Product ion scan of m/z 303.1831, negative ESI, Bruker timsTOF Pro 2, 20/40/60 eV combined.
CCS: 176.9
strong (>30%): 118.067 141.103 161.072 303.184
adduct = [M-H]-
neutral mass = 304.1899
formula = C16H24N4O2
precursor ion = C16H23N4O2-
smiles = CC(NC(=O)NC1CCCCC1)c1ccc(NC(N)=O)cc1
